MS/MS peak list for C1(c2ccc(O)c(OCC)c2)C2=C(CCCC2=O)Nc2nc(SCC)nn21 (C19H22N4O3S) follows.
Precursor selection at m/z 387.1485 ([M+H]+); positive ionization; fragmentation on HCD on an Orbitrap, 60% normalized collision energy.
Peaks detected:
mz=61.0105 i=0.062 assignment=C2H5S+
mz=117.0229 i=0.048
mz=145.0541 i=0.070 assignment=C4H9N4S+
mz=155.0490 i=0.083 assignment=C11H7O+
mz=165.0659 i=0.059
mz=169.0650 i=0.020 assignment=C12H9O+
mz=173.0598 i=0.167 assignment=C11H9O2+
mz=189.0771 i=1.000 assignment=C9H9N4O+
mz=201.0911 i=0.069 assignment=C13H13O2+
mz=221.0493 i=0.100 assignment=C9H9N4OS+
mz=249.0807 i=0.116 assignment=C11H13N4OS+
mz=316.0995 i=0.027
